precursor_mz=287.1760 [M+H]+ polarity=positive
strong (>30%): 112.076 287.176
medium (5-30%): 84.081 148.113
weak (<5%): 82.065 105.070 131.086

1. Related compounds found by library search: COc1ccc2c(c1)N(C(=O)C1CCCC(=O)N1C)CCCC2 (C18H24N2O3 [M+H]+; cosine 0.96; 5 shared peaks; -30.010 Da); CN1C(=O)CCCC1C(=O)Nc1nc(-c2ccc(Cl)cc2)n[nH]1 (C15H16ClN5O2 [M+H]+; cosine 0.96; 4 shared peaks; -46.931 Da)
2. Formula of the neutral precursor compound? C17H22N2O2
3. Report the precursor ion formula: C17H23N2O2+
4. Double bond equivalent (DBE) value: 8
5. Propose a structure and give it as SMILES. CN1C(=O)CCCC1C(=O)N1CCCc2ccccc2C1
6. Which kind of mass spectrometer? Bruker timsTOF Pro 2
7. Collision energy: 20/40/60 eV combined
8. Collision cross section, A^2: 165.6
